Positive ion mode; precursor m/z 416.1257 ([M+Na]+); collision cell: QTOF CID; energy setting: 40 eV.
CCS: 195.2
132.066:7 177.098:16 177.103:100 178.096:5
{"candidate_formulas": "C18H21ClFN5O2 (-0.8 ppm), C11H20F5N7OS (-1.4 ppm), C18H23N3O5S (+1.6 ppm), C20H20N5O2P (+2.6 ppm); 129 CHNOPSFCl formulas within 10 ppm", "formula": "C18H23N3O5S", "rdbe": "9", "smiles": "COc1ccc(S(=O)(=O)NCc2ccc(N3CCOCC3)nc2)cc1OC"}
